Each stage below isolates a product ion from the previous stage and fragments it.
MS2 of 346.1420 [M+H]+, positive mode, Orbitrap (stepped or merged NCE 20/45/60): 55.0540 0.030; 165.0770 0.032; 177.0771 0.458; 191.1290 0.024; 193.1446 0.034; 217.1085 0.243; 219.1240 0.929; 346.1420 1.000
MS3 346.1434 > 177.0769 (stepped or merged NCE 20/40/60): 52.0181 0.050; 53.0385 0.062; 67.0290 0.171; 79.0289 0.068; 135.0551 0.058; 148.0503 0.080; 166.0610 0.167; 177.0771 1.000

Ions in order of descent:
C17H21ClN5O+ -(C9H12ClN)-> C8H9N4O+
formula: C17H20ClN5O
smiles: Cc1nc(N2CCCC2)nc(C)c1NC(=O)Nc1ccccc1Cl
